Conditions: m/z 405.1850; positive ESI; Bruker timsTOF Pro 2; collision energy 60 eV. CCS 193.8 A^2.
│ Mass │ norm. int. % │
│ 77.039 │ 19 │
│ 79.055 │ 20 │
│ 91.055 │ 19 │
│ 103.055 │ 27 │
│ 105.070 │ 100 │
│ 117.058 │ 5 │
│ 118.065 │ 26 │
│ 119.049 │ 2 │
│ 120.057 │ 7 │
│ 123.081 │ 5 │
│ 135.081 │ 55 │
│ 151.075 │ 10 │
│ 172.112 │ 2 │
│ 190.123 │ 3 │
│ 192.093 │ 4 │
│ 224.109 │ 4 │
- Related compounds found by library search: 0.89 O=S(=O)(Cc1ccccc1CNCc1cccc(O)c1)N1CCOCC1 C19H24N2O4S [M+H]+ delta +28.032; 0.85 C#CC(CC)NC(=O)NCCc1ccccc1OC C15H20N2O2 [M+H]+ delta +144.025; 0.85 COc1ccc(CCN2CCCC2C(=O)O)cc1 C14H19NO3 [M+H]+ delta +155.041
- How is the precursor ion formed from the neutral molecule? [M+H]+
- Deduce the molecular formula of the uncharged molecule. C21H28N2O4S
- Structural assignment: COc1cc(C)c(S(=O)(=O)NCc2ccccc2CN2CCC(O)C2)c(C)c1
